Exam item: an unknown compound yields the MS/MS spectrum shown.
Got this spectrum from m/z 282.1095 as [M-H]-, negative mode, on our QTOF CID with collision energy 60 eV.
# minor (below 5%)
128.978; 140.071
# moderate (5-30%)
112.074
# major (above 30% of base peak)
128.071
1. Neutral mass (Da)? 283.1168
2. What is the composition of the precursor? C12H16N3O5-
3. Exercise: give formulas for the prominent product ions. 140.071 C7H10NO2-, 128.071 C6H10NO2-
4. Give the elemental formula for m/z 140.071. C7H10NO2-
5. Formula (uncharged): C12H17N3O5
6. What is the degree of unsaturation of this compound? 6
7. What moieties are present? carboxylic acid; amide; piperidine
8. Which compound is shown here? 1-{2-[(3-methyl-1,2,4-oxadiazol-5-yl)methoxy]acetyl}piperidine-3-carboxylic acid
9. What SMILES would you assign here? Cc1noc(COCC(=O)N2CCCC(C(=O)O)C2)n1
